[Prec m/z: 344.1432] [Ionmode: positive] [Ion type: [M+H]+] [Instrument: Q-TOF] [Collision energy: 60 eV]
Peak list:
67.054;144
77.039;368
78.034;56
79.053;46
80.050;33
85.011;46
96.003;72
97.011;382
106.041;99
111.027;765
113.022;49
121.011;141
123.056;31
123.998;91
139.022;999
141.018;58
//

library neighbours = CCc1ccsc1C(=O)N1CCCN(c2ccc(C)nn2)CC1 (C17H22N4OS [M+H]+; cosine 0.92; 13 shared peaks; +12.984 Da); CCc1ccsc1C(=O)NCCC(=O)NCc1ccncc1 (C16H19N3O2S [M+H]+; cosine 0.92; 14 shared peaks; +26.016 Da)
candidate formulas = C10H23ClFN7OS (+0.5 ppm), C18H21N3O2S (+1.4 ppm), C10H20ClF2N7O2 (+7.0 ppm), C9H20F2N7O3P (+7.6 ppm); 59 CHNOPSFCl formulas within 10 ppm
formula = C18H21N3O2S
precursor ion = C18H22N3O2S+
name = N-[1-(3-ethylthiophene-2-carbonyl)piperidin-4-yl]pyridine-3-carboxamide
smiles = CCc1ccsc1C(=O)N1CCC(NC(=O)c2cccnc2)CC1
